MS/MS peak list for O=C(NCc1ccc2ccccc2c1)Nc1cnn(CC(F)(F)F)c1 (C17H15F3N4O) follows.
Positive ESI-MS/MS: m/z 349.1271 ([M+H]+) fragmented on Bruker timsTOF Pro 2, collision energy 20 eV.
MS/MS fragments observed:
      m/z intensité attribution
-----------------------------
 141.0708       100
 192.0387        43 C6H5F3N3O+
 349.1273        35 C17H16F3N4O+
 221.0649        12 C7H8F3N4O+
 166.0594         3 C5H7F3N3+
Ion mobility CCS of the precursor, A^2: 181.3
